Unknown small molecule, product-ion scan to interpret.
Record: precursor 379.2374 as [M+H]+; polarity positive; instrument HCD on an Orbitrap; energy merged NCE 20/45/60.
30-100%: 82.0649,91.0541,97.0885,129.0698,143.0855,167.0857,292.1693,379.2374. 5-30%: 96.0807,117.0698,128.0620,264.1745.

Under [M+H]+, neutral M equals 379.2374 - 1.0073 = 378.2301 Da.
19 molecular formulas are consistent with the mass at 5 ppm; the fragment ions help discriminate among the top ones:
C24H30N2O2 -1.6 ppm, 100%
C17H27FN8O +2.5 ppm, 100%
C17H30N8S -3.4 ppm, 88%
C22H29F3N2 +4.9 ppm, 88%
Tied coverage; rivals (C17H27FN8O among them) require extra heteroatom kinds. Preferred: C24H30N2O2, -1.6 ppm, RDBE 11.
Annotated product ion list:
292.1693 C20H22NO+, loss of morpholine (C4H9NO)
264.1745 C19H22N+, loss of C5H9NO2
167.0857 C13H11+, loss of C11H20N2O2
97.0885 C6H11N+, loss of C18H20NO2
96.0807 C6H10N+, loss of C18H21NO2
91.0541 C7H7+, loss of C17H24N2O2
82.0649 C5H8N+, loss of C19H23NO2
The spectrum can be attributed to doxapram, C24H30N2O2, CCN1CC(CCN2CCOCC2)C(c2ccccc2)(c2ccccc2)C1=O.
Class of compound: Benzene and substituted derivatives / Diphenylmethanes
